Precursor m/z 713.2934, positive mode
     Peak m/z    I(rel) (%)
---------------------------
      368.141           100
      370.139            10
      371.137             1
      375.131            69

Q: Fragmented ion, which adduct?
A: [2M+Na]+
Q: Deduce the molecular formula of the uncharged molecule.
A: C18H23N3O2S
Q: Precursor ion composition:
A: C36H46N6NaO4S2+
Q: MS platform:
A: Bruker timsTOF Pro 2
Q: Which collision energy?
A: 20/40/60 eV combined
Q: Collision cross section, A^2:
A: 269.3
